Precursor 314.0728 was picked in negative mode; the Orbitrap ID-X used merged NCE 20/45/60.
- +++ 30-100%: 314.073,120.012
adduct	[M-H]-
formula	C13H18ClN3O2S
fragments	120.012 C3H6NO2S-
smiles	O=S(=O)(NC1CCCN(c2ccncc2Cl)C1)C1CC1
